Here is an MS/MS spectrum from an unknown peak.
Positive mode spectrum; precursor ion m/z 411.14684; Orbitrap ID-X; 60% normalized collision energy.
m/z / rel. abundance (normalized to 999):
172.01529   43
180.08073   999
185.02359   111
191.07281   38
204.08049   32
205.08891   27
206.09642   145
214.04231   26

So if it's [M+H]+, the molecule itself is 411.14684 - 1.0073 = 410.1396 Da.
Taking C23H23ClN2O3 from the 91 candidates at 5 ppm (-0.4 ppm error, RDBE 13).
Going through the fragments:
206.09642 C15H12N+, loss of C8H12ClNO3
204.08049 C15H10N+, loss of C8H14ClNO3
191.07281 C14H9N+, loss of C9H15ClNO3
180.08073 C13H10N+, loss of C10H14ClNO3
172.01529 C7H7ClNO2+, loss of C16H17NO
Fragmentation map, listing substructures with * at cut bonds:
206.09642 *CC(*)Cn1c2ccccc2c2ccccc21
204.08049 *CC(*)Cn1c2ccccc2c2ccccc21
191.07281 *C(*)Cn1c2ccccc2c2ccccc21
180.08073 *Cn1c2ccccc2c2ccccc21
Candidate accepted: COc1cc(NCC(O)Cn2c3ccccc3c3ccccc32)c(OC)cc1Cl, C23H23ClN2O3.
